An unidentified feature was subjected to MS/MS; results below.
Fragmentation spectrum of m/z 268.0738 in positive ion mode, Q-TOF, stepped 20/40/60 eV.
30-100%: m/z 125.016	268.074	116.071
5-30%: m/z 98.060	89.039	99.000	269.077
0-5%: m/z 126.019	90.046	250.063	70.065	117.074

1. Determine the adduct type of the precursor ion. [M+H]+
2. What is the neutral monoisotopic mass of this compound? 267.0662
3. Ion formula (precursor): C13H15ClNO3+
4. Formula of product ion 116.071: C5H10NO2+
5. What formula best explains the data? C13H14ClNO3
6. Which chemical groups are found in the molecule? carboxylic acid; amide; benzene ring; pyrrolidine; aryl chloride
7. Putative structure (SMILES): O=C(O)C1CCN(C(=O)Cc2cccc(Cl)c2)C1
8. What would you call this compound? 1-[2-(3-chlorophenyl)acetyl]pyrrolidine-3-carboxylic acid
